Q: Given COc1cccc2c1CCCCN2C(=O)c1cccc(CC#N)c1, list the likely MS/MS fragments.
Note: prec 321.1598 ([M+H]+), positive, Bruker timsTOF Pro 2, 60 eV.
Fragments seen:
77.0392 / 60 [C6H5+]; 89.0390 / 390 [C7H5+]; 103.0543 / 36 [C8H7+]; 104.0501 / 107 [C7H6N+]; 116.0498 / 1000 [C8H6N+]; 130.0654 / 60 [C9H8N+]; 144.0473 / 280.
